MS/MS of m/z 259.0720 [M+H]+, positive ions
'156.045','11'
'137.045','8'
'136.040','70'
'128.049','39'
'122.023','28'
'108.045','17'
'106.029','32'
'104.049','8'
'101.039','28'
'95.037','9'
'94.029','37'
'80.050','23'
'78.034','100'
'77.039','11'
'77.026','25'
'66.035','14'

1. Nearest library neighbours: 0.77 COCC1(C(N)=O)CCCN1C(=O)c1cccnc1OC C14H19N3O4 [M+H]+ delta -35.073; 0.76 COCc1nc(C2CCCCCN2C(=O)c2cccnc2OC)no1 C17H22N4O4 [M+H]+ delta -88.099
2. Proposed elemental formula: C13H10N2O4
3. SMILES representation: O=C(Nc1ccc2c(c1)OCO2)c1ccc(=O)[nH]c1
4. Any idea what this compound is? N-(1,3-dioxaindan-5-yl)-6-oxo-1,6-dihydropyridine-3-carboxamide
5. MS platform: Bruker timsTOF Pro 2
6. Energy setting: 60 eV
7. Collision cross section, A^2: 161.8
